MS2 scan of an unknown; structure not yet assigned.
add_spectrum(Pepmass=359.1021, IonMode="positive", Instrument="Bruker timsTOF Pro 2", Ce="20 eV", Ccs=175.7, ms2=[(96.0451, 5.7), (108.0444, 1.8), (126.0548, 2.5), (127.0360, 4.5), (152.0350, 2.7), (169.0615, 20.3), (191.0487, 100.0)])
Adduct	[M+H]+
Formula	C16H14F4N2O3
Smiles	O=C(NC(CC(F)(F)F)c1ccc(F)cc1)c1noc2c1COCC2
